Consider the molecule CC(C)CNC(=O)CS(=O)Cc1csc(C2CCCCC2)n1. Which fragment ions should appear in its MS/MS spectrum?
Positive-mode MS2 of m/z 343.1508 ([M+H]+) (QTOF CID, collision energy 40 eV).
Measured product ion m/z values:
| idx | m/z | Rel. Int. % |
| :--- | :--- | :--- |
| 1 | 70.996 | 3 |
| 2 | 98.006 | 7 |
| 3 | 110.097 | 5 |
| 4 | 112.022 | 2 |
| 5 | 180.085 | 100 |
| 6 | 181.092 | 76 |
CCS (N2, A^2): 180.7
